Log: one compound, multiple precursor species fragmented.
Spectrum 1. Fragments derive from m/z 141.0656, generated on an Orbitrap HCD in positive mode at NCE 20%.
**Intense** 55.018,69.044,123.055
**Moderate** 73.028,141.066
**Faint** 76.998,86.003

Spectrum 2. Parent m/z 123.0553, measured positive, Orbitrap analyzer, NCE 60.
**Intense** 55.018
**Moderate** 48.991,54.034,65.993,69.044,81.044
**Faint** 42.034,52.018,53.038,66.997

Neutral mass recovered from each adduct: 140.0583 from 141.0656 as [M+H]+, 140.0586 from 123.0553 as [M+H-H2O]+.
FORMULA: C6H8N2O2
FRAGMENTS: from the [M+H-H2O]+ precursor, 81.044 C4H5N2+; 69.044 C3H5N2+; 55.018 C3H3O+; 52.018 C3H2N+
SMILES: O=C(O)CCn1cccn1
